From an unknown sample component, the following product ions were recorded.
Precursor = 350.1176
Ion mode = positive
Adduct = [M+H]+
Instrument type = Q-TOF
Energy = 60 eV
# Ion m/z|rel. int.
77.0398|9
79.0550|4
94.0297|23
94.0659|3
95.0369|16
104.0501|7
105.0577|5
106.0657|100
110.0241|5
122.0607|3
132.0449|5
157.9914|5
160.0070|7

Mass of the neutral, [M+H]+ basis: 350.1176 - 1.0073 = 349.1103 Da
formula_candidates=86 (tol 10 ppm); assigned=C16H19N3O4S; error=+2.0 ppm; rdbe=9
Annotated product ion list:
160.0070 C5H6NO3S+, loss of C11H14N2O
157.9914 C5H4NO3S+, loss of C11H16N2O
132.0449 C8H6NO+, loss of C8H14N2O3S
106.0657 C7H8N+, loss of C9H12N2O4S
105.0577 C7H7N+, loss of C9H13N2O4S
104.0501 C7H6N+, loss of C9H14N2O4S
95.0369 C5H5NO+, loss of C11H15N2O3S
94.0297 C5H4NO+, loss of C11H16N2O3S
77.0398 C6H5+, loss of C10H15N3O4S; phenyl
The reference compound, N(c1ccc(CC(N)=O)cc1)S(=O)(=O)c1ccc(OC(C)C)nc1, has the formula C16H19N3O4S.
